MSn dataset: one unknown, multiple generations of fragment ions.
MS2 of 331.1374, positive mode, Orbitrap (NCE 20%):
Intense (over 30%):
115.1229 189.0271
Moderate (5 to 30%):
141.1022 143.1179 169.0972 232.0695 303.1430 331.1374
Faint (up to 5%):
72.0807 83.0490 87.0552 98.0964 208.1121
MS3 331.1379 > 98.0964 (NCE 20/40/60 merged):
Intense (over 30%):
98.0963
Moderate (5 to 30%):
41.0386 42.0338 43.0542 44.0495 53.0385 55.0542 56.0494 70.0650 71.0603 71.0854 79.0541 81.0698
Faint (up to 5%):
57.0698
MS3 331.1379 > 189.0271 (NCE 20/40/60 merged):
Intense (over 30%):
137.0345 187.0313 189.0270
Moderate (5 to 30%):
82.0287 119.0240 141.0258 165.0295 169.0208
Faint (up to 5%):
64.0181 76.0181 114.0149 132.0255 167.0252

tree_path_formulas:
C14H18F3N4O2+ -(C8H6F3N3O2)-> C6H12N+
C14H18F3N4O2+ -(C7H14N2O)-> C7H4F3N2O+
Adduct: [M+H]+
Formula: C14H17F3N4O2
Smiles: N1CCN(C(=O)Nc2ccc(C(F)(F)F)nc2)C(C(C)C)C1=O
